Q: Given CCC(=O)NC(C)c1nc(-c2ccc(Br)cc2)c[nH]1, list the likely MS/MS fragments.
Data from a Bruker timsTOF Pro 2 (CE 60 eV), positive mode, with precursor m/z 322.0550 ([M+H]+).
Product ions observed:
89.0388	10
90.0469	18
102.0468	15
116.0607	3
117.0581	100
128.0493	3	C9H6N+
143.0741	6
144.0708	10
168.9650	3
169.0766	30	C11H9N2+
170.0845	57	C11H10N2+
251.0031	3
